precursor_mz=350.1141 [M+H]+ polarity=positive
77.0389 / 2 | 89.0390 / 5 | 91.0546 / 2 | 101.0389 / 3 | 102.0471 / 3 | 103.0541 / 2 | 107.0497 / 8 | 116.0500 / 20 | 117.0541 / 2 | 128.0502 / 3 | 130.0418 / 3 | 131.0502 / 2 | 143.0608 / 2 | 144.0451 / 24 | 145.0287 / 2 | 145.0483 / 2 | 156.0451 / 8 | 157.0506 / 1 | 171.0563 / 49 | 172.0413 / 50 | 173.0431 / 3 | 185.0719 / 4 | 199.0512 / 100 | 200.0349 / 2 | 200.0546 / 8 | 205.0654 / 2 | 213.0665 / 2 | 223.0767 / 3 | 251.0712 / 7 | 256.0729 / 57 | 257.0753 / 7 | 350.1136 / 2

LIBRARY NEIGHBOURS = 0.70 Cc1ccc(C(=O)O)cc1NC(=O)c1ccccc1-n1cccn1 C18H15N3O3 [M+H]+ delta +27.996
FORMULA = C19H15N3O4
FRAGMENTS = 256.0729 C13H10N3O3+, 251.0712 C16H11O3+, 172.0413 C10H6NO2+, 156.0451 C10H6NO+, 144.0451 C9H6NO+, 116.0500 C8H6N+, 107.0497 C7H7O+, 89.0390 C7H5+
RDBE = 14
SMILES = Cc1nonc1NC(=O)c1oc2ccccc2c1COc1ccccc1
INSTRUMENT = Bruker timsTOF Pro 2
COLLISION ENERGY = 20/40/60 eV combined
CCS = 183.2
